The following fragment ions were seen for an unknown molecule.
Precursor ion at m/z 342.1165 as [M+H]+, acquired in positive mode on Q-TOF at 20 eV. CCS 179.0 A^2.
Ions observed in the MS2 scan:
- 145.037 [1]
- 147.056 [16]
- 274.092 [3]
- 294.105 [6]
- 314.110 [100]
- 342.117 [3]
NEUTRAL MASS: 341.1088
PRECURSOR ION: C17H14F2N5O+
FRAGMENTS: 147.056 C8H7N2O+
FORMULA: C17H13F2N5O
RDBE: 13
GROUPS: amide, benzene ring, pyridine, aryl fluoride
SMILES: O=C(c1cncc(-n2ccnn2)c1)N1CCCc2cc(F)c(F)cc21
